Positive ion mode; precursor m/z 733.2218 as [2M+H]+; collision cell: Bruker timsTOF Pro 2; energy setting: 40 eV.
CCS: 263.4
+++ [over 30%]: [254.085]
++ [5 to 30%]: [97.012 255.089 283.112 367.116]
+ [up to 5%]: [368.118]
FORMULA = C17H22N2O3S2
SMILES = CCN(CC)S(=O)(=O)c1cc(C(=O)NCc2cccs2)ccc1C
NAME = 3-(diethylsulfamoyl)-4-methyl-N-[(thiophen-2-yl)methyl]benzamide
